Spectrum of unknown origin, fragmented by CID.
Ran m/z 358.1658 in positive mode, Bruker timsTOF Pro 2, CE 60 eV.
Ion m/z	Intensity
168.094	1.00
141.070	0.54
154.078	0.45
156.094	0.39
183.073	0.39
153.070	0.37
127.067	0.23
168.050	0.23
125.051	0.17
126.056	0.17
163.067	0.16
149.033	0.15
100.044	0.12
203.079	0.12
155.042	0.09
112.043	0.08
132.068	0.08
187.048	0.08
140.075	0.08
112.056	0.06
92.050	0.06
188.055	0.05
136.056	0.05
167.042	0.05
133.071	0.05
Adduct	[M+H]+
Neutral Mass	357.1577
Precursor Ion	C16H20F4N5+
Fragments	183.073 C9H9F2N2+; 168.094 C8H11FN3+; 156.094 C7H11FN3+; 154.078 C7H9FN3+; 127.067 C6H8FN2+
Formula	C16H19F4N5
Rdbe	8
Groups	aniline nitrogen; imidazole; pyrimidine; trifluoromethyl; aryl fluoride
Smiles	CCc1ncnc(N(C)CC2CCc3nc(C(F)(F)F)cn3C2)c1F
